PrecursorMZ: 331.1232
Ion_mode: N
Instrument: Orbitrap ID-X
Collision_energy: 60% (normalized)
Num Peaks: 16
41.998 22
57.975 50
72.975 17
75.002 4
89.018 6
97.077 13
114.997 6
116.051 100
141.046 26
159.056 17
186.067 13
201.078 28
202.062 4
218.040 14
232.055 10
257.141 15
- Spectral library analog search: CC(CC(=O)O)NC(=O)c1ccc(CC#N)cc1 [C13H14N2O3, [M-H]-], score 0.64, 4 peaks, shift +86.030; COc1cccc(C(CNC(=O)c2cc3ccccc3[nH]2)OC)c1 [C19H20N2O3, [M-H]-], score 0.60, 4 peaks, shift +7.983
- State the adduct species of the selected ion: [M-H]-
- what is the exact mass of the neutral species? 332.1307
- Molecular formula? C16H20N4O2S
- Interpreted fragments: 141.046 C9H5N2-, 57.975 CNS-, 41.998 CNO-
- Motif-indicating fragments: 41.998 = cyanate
- How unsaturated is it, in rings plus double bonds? 9
- Which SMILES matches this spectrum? CC(C)(C)NC(=O)CSc1nc(=O)c(-c2ccccc2)c(N)[nH]1
